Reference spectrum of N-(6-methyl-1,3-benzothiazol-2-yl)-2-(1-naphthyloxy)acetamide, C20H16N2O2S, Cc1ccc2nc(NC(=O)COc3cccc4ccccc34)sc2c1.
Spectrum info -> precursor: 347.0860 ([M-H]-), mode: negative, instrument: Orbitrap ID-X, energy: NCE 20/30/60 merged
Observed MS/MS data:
94.0296 24
128.0312 51
143.0494 999 C10H7O-
162.0250 82 C8H6N2S-
163.0326 178 C8H7N2S-
164.0165 76
289.0794 103 C18H13N2S-
347.0849 498 C20H15N2O2S-
